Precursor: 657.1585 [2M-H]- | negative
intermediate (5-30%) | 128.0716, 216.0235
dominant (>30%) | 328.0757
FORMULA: C15H17ClFNO4
GROUPS: carboxylic acid, amide, benzene ring, aryl fluoride, aryl chloride
SMILES: O=C(O)CC(NC(=O)CC1CCCO1)c1ccc(Cl)c(F)c1
INSTRUMENT: Bruker timsTOF Pro 2
COLLISION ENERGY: 40 eV
CCS: 243.7
